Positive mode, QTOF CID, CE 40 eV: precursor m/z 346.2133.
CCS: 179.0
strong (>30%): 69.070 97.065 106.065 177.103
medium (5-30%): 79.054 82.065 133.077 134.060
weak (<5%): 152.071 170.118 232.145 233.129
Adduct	[M+H]+
Precursor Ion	C19H28N3O3+
Fragments	177.103 C10H13N2O+; 134.060 C8H8NO+; 133.077 C8H9N2+; 106.065 C7H8N+; 97.065 C6H9O+; 82.065 C5H8N+; 79.054 C6H7+; 69.070 C5H9+
Formula	C19H27N3O3
Rdbe	8
Groups	amide; pyridine; morpholine
Smiles	CCc1cccc(C(=O)N2CCOC(CNC(=O)C3(CC)CC3)C2)n1
